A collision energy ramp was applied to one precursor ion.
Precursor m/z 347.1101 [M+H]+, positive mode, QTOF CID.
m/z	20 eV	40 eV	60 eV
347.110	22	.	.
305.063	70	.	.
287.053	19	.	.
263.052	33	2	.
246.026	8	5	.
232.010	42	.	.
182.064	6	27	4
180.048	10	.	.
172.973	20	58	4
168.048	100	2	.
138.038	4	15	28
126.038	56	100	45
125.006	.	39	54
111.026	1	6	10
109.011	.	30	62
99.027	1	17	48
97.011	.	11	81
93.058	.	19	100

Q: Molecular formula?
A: C14H22N2O4S2
Q: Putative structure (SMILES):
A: CC(=O)NCCc1ccc(S(=O)(=O)N2CC(OC(C)C)C2)s1
